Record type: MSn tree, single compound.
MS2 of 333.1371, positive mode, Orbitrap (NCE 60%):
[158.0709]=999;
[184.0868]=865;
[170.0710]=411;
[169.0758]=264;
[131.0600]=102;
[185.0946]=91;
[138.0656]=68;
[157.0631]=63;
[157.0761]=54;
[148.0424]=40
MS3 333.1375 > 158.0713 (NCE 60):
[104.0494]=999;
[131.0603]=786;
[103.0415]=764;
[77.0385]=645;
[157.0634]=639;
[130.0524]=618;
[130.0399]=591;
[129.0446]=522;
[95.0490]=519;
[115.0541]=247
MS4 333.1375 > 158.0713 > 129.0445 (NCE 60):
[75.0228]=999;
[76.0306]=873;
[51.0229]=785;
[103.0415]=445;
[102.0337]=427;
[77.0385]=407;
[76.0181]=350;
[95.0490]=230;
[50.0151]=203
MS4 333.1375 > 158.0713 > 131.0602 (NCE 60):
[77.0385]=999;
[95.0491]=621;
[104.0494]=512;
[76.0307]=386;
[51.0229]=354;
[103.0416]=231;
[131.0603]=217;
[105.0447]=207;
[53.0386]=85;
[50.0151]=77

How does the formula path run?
C16H21N4O2S+ -(C7H13NO2S)-> C9H8N3+ -(CH3N)-> C8H5N2+
C16H21N4O2S+ -(C7H13NO2S)-> C9H8N3+ -(CHN)-> C8H7N2+
Which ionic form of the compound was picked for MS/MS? [M+H]+
Give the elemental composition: C16H20N4O2S
Tentative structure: CN(CC1CN(c2ncnc3ccccc23)C1)S(=O)(=O)C1CC1
